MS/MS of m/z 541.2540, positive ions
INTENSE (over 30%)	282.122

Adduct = [2M+Na]+
Formula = C14H17N3O2
Instrument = Bruker timsTOF Pro 2
Collision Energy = 20 eV
Ccs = 238.2
